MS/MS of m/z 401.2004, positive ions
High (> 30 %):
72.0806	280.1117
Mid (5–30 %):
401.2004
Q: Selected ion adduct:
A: [M+H]+
Q: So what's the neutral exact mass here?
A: 400.1933
Q: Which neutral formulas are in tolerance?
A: C21H28N4O2S (-0.4 ppm), C18H32ClF3N2S (+1.1 ppm), C22H34Cl2O2 (-1.2 ppm), C16H32O11 (-3.3 ppm), C18H35ClFO4P (-3.6 ppm); 45 CHNOPSFCl formulas within 5 ppm
Q: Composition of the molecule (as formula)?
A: C21H28N4O2S
Q: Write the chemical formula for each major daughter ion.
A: 280.1117 C13H18N3O2S+, 72.0806 C4H10N+
Q: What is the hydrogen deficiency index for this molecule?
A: 10
Q: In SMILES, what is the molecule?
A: n1c(SCC(=O)Nc2cccc(C)c2C)c2c(n(CCN(C)C)c1=O)CCC2
Q: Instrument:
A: Orbitrap ID-X
Q: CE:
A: 15% (normalized)
